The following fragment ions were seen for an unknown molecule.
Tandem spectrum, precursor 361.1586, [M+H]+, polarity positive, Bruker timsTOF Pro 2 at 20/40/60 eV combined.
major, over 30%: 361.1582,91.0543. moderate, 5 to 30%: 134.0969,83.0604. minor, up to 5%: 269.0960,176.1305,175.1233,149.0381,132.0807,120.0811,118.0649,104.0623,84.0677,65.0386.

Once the [M+H]+ adduct is accounted for, M = 361.1586 - 1.0073 = 360.1513 Da.
Of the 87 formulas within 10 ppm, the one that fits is C19H24N2O3S (+1.6 ppm, RDBE 9).
Candidate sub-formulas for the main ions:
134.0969 C9H12N+, loss of C10H13NO3S
91.0543 C7H7+, loss of C12H18N2O3S; benzyl/tropylium
84.0677 C4H8N2+, loss of C15H17O3S
83.0604 C4H7N2+, loss of C15H18O3S
Interpreted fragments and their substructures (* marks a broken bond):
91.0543 *Cc1ccccc1
84.0677 *N1CCN(*)CC1
83.0604 *N1CCN(*)CC1
The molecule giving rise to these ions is CCOc1ccc(S(=O)(=O)N2CCN(Cc3ccccc3)CC2)cc1 (C19H24N2O3S).
